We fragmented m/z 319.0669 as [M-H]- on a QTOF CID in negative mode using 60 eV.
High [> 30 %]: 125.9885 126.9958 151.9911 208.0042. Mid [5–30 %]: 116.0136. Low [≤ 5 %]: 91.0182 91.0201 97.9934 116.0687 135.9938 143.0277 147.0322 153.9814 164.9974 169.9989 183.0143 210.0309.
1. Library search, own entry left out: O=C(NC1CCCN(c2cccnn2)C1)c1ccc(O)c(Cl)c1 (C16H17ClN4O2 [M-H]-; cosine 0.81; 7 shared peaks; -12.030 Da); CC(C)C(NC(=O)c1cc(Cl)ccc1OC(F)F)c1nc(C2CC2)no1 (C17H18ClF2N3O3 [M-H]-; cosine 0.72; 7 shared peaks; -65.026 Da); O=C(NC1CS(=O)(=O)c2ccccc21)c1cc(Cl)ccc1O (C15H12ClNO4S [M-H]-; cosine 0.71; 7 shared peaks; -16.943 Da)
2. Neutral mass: 320.0739
3. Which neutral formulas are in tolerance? C8H12F4N4O5 (-0.6 ppm), C13H15ClF2N2O3 (+0.8 ppm), C16H17ClN2OS (-2.6 ppm), C11H14F2N4O3S (-4.0 ppm); 78 CHNOPSFCl formulas within 10 ppm
4. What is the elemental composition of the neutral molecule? C13H15ClF2N2O3
5. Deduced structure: CC(C)C(NC(=O)c1cc(Cl)ccc1OC(F)F)C(N)=O
